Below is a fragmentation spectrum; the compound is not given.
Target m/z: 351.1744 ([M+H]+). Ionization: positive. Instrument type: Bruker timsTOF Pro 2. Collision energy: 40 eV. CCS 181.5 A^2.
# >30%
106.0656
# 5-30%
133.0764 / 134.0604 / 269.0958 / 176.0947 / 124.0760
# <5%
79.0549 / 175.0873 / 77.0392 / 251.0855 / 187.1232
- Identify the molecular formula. C18H26N2O3S
- Structure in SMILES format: CCc1ccnc(C(=O)N(C2CCCCC2)C2CCS(=O)(=O)C2)c1
